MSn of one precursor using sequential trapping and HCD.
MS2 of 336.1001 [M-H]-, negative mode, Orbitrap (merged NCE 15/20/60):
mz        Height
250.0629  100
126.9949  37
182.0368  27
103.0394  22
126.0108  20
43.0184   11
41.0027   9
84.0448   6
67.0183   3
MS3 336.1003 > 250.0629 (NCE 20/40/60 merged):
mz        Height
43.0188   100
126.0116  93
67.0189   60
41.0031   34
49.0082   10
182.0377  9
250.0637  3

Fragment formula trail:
C17H19ClNO4- -(C4H6O2)-> C13H13ClNO2-
Q: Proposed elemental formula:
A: C17H20ClNO4
Q: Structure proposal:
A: CC(C)(Oc1ccc(Cl)cc1)C(=O)NCCC(O)c1ccco1
